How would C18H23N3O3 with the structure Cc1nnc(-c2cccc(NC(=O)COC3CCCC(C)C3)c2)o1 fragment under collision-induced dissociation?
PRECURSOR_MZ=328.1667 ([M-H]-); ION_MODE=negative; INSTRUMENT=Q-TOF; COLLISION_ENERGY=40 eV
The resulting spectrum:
tall, 30-100%: m/z 117.046 [C7H5N2-] / 271.146
medium, 5-30%: m/z 174.068 [C9H8N3O-] / 175.051
short, 0-5%: m/z 118.030 [C7H4NO-] / 232.073 [C11H10N3O3-]
CCS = 189.9
